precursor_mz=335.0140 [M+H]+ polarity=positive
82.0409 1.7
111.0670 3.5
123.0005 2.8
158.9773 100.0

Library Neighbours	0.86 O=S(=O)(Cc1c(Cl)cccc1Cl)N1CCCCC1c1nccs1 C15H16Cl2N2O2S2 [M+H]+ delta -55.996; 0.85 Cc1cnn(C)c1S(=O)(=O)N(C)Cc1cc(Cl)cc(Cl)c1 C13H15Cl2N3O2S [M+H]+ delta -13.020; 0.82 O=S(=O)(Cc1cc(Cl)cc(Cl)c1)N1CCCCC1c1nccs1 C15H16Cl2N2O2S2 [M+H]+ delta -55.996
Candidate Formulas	C11H12Cl2N4O2S (+2.8 ppm), C10H7FN2O10 (-5.2 ppm), C10H16Cl2O6S (+6.8 ppm); 116 CHNOPSFCl formulas within 10 ppm
Formula	C11H12Cl2N4O2S
Fragments	111.0670 C4H7N4+
Smiles	CN(Cc1nnc[nH]1)S(=O)(=O)Cc1ccc(Cl)c(Cl)c1
Instrument	Bruker timsTOF Pro 2
Collision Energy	40 eV
Ccs	168.9
